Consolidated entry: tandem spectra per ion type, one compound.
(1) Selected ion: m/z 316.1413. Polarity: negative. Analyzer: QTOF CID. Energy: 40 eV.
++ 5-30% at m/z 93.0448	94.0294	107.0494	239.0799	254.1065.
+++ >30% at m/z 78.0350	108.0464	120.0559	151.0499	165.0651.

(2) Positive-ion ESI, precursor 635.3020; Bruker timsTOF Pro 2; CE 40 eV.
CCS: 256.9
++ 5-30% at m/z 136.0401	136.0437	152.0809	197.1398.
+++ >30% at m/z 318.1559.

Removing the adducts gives 317.1486 from 316.1413 as [M-H]-; 317.1474 from 635.3020 as [2M+H]+.
Question: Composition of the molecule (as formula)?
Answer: C15H19N5O3
Question: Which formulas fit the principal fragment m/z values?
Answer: from the [2M+H]+ precursor, 318.1559 C15H20N5O3+; 152.0809 C7H10N3O+; 136.0401 C7H6NO2+
Question: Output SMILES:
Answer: COc1ncccc1C(=O)N(C)CC1OCCC1c1ncn[nH]1
